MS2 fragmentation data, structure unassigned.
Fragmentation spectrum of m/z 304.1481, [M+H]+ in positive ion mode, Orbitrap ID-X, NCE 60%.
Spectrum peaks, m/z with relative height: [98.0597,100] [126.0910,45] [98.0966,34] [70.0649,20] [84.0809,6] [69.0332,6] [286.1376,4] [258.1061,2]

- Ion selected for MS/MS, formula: C16H22N3OS+
- Which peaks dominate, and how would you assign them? 126.0910 C7H12NO+, 98.0966 C6H12N+, 98.0597 C5H8NO+
- State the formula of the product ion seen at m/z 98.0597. C5H8NO+
- Mass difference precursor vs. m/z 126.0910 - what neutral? C9H10N2S
- Telltale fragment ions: 70.0649 = pyrrolinium (proline/pyrrolidine immonium)
- Which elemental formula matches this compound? C16H21N3OS
- Rings/DBs: 8
- Propose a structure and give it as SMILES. CCc1cccc2sc(NCCCN3CCCC3=O)nc12
